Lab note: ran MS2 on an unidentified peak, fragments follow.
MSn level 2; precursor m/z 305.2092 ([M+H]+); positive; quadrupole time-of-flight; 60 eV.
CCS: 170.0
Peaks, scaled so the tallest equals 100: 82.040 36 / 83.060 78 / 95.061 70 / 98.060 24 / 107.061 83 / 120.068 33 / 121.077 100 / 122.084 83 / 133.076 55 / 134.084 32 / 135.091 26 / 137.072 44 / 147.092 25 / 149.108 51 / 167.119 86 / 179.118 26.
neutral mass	304.2012
fragments	167.119 C9H15N2O+, 122.084 C7H10N2+, 121.077 C7H9N2+, 107.061 C6H7N2+, 83.060 C4H7N2+
formula	C15H24N6O
groups	secondary amine; imidazole
name	[(1-ethyl-1H-1,2,3-triazol-5-yl)methyl]({[(2R,3S)-2-(1-methyl-1H-imidazol-2-yl)oxan-3-yl]methyl})amine
smiles	n1(C)ccnc1C1OCCCC1CNCc1cnnn1CC
